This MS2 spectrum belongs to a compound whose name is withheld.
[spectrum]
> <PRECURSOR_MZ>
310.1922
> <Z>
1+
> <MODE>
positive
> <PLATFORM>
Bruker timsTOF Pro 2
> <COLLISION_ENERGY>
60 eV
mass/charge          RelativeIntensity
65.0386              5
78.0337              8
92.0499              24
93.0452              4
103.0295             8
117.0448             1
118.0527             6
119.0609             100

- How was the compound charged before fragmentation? [M+H]+
- MS2 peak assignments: 119.0609 C7H7N2+; 118.0527 C7H6N2+; 103.0295 C6H3N2+; 92.0499 C6H6N+; 78.0337 C5H4N+
- Formula: C19H23N3O
- Structure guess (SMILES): Cn1cc(CN2CCCC2(CO)Cc2ccccc2)cc1C#N
